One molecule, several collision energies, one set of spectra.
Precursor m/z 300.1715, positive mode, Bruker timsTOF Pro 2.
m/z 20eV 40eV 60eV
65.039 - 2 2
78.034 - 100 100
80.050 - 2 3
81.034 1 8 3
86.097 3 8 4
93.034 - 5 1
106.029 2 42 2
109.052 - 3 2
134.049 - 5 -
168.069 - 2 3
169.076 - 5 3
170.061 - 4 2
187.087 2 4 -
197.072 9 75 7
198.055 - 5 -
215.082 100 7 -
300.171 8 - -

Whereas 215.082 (C12H11N2O2+) is the most intense fragment under gentle conditions, 78.034 (C5H4N+) prevails under harsh ones.
adduct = [M+H]+
fragments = 215.082 C12H11N2O2+; 197.072 C12H9N2O+; 106.029 C6H4NO+; 78.034 C5H4N+
formula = C17H21N3O2
smiles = C1CCN(C(CNC(=O)c2ccccn2)c2ccco2)CC1
name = N-[2-(furan-2-yl)-2-(piperidin-1-yl)ethyl]pyridine-2-carboxamide
